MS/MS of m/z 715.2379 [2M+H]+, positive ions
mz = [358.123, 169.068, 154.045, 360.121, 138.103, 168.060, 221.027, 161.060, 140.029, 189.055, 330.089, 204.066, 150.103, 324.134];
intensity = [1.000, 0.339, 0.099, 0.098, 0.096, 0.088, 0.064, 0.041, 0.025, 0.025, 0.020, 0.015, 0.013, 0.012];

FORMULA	C18H19N3O3S
FRAGMENTS	221.027 C11H9O3S+; 168.060 C7H10N3S+; 154.045 C6H8N3S+; 138.103 C7H12N3+
RDBE	11
NAME	4-{[(5-cyclopropyl-4-ethyl-4H-1,2,4-triazol-3-yl)sulfanyl]methyl}-7-hydroxy-8-methyl-2H-chromen-2-one
SMILES	CCn1c(SCc2cc(=O)oc3c(C)c(O)ccc23)nnc1C1CC1
INSTRUMENT	Bruker timsTOF Pro 2
COLLISION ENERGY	60 eV
CCS	249.6
